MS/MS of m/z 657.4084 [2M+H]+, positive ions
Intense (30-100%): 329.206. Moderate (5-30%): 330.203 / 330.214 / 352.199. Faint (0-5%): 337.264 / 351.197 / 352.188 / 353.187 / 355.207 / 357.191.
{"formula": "C17H24N6O", "instrument": "Bruker timsTOF Pro 2", "collision_energy": "20 eV", "ccs": "259.2"}
